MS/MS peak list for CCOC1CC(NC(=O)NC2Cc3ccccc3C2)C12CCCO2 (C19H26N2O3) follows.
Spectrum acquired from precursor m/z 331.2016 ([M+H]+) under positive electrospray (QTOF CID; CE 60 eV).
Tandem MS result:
moderate (5-30%): m/z 77.039 [C6H5+]	85.029 [C4H5O2+]	91.055 [C7H7+]	93.058 [C6H7N+]	108.081 [C7H10N+]	109.065 [C7H9O+]	115.055 [C9H7+]
major (>30%): m/z 79.055 [C6H7+]	80.050 [C5H6N+]	81.070 [C6H9+]	82.066 [C5H8N+]	117.070 [C9H9+]
CCS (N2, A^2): 275.9
